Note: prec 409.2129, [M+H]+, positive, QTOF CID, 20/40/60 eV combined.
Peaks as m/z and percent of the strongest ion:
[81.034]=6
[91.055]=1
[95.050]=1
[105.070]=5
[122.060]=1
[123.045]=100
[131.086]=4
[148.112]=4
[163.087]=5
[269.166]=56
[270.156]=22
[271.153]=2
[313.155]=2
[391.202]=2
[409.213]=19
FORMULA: C24H28N2O4
SMILES: Cc1cc(C(=O)NCC(NC(=O)c2cc(C)oc2C)C(C)c2ccccc2)c(C)o1
